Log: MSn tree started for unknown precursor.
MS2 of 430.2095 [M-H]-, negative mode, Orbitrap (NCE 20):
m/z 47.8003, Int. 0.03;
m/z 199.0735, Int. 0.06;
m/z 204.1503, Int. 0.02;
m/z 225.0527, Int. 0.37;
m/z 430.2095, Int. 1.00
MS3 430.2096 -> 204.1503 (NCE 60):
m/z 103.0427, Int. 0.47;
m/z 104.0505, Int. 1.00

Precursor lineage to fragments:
C22H24N9O- -(C10H6N6O)-> C12H18N3-
Q: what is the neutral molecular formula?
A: C22H25N9O
Q: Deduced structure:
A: CN1CCN(Cc2ccc(NC(=O)c3[nH]ncc3Nc3ncnc4[nH]ccc34)cc2)CC1
